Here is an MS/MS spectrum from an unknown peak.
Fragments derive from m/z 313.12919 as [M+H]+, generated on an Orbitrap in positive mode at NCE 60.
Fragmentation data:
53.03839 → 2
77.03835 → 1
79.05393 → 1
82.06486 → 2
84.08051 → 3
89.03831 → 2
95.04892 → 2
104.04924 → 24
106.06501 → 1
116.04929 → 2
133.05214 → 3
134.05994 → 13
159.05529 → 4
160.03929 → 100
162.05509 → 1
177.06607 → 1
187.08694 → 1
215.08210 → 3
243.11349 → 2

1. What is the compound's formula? C16H16N4O3
2. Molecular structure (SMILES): Cc1ccc2oc(C(=O)N3CCCCC3c3ncon3)cc2n1
